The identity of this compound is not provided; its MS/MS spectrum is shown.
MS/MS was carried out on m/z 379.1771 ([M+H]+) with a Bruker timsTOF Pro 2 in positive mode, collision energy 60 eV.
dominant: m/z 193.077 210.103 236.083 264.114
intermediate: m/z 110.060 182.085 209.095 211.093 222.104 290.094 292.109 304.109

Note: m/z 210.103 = C13H12N3+
Formula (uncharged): C21H22N4O3
How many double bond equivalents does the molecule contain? 13
What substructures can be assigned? amide, lactam, methoxy, benzene ring, imidazole
Connectivity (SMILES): COCCN1CC(C(=O)Nc2cccc(-c3nc4ccccc4[nH]3)c2)CC1=O
